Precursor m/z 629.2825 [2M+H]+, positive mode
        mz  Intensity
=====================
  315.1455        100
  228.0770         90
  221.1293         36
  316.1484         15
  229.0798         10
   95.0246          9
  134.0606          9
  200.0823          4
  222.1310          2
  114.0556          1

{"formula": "C16H18N4O3", "fragments": "315.1455 C16H19N4O3+, 228.0770 C12H10N3O2+, 221.1293 C12H17N2O2+, 134.0606 C8H8NO+, 95.0246 C4H3N2O+", "smiles": "Cc1ccc(NC(=O)c2cnc[nH]2)cc1C(=O)N1CCOCC1", "instrument": "Bruker timsTOF Pro 2", "collision_energy": "stepped 20/40/60 eV", "ccs": "253.7"}
